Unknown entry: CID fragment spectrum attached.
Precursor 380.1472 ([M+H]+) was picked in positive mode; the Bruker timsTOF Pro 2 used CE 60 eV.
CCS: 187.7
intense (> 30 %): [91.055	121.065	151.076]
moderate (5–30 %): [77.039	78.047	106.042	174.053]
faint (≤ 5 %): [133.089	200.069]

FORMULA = C20H20F3NO3
SMILES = COc1ccc(CC(=O)N2CCCc3cc(C(F)(F)F)ccc32)c(OC)c1
NAME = 2-(2,4-dimethoxyphenyl)-1-[6-(trifluoromethyl)-1,2,3,4-tetrahydroquinolin-1-yl]ethan-1-one
